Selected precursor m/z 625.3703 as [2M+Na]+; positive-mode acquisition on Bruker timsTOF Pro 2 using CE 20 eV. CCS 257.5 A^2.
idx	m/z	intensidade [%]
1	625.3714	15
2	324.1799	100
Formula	C16H23N5O
Fragments	324.1799 C16H23N5NaO+
